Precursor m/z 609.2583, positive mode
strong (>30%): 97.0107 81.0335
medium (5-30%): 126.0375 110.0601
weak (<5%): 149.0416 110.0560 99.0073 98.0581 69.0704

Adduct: [2M+H]+
Formula: C16H20N2O2S
Precursor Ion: C32H41N4O4S2+
Fragments: 110.0601 C6H8NO+; 97.0107 C5H5S+; 81.0335 C5H5O+
Smiles: c1coc(CN(Cc2cccs2)C(=O)NC2CCCC2)c1
Name: 3-cyclopentyl-1-[(furan-2-yl)methyl]-1-[(thiophen-2-yl)methyl]urea
Instrument: Bruker timsTOF Pro 2
Collision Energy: 60 eV
Ccs: 243.8
